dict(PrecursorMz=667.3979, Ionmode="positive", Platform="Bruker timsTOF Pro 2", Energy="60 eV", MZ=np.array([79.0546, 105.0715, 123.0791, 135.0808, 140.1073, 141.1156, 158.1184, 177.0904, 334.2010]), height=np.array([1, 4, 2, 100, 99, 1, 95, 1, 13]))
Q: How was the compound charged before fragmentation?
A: [2M+H]+
Q: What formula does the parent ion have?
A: C38H55N2O8+
Q: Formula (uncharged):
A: C19H27NO4
Q: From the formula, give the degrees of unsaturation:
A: 7
Q: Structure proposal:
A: COc1ccccc1C(C)CC(=O)N1CCCCC1CCC(=O)O
Q: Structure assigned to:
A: 3-{1-[3-(2-methoxyphenyl)butanoyl]piperidin-2-yl}propanoic acid
